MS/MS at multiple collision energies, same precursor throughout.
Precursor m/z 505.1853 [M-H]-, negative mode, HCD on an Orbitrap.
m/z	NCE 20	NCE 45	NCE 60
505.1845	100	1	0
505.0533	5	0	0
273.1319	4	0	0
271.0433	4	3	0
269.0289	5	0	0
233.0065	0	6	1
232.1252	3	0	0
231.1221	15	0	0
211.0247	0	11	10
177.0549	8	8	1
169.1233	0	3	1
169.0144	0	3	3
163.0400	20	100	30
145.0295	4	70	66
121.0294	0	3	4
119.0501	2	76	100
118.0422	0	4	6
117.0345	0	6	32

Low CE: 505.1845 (C29H29O8-) most intense. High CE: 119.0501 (C8H7O-) most intense.
- Note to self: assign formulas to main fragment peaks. 163.0400 C9H7O3-; 145.0295 C9H5O2-; 119.0501 C8H7O-; 117.0345 C8H5O-
- Best-fit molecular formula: C29H30O8
- Compound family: Tetrahydrofuran lignans
- Which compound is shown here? Lariciresinol p-coumarate
- Structural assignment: COc1cc(CC2COC(c3ccc(O)c(OC)c3)C2COC(=O)C=Cc2ccc(O)cc2)ccc1O
- Taxa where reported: Larix gmelinii
